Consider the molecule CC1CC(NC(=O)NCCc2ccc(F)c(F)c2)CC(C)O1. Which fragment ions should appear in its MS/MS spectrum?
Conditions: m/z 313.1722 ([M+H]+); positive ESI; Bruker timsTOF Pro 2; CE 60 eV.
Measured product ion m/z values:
strong (>30%): 101.0391 121.0453 141.0516
medium (5-30%): 69.0708 75.0237 91.0548 115.0356 129.0455 139.0360
weak (<5%): 70.0667 95.0299 95.0860
